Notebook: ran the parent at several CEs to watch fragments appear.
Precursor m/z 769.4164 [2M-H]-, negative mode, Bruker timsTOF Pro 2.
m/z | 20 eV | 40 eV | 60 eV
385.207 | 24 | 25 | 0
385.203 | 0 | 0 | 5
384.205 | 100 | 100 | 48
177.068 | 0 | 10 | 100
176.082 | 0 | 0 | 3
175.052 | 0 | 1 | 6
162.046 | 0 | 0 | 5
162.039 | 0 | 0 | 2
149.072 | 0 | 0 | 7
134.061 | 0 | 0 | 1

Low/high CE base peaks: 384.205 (C20H26N5O3-) / 177.068 (C9H9N2O2-).
FORMULA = C20H27N5O3
SMILES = CCOc1cccc(N2CCN(C(=O)CCc3c(C)nc(C)[nH]c3=O)CC2)n1
